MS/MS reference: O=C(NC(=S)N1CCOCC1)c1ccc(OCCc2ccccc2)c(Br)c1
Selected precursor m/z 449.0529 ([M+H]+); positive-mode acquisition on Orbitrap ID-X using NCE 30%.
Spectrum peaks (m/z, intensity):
86.0053|4.6 C3H4NS+;
88.0752|10.4 C4H10NO+;
105.0694|100.0 C8H9+;
130.0316|96.1 C5H8NOS+;
198.9385|12.4 C7H4BrO2+;
303.0014|35.9 C15H12BrO2+
